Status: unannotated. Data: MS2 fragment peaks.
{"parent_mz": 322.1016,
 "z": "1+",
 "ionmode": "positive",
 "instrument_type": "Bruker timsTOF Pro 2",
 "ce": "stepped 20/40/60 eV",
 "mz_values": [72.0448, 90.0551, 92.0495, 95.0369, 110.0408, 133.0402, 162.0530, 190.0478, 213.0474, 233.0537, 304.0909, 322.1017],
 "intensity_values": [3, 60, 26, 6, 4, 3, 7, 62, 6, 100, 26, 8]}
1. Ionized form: [M+H]+
2. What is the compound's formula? C12H14F3N3O4
3. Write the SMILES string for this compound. O=C(O)CCNC(=O)NCc1cccnc1OCC(F)(F)F
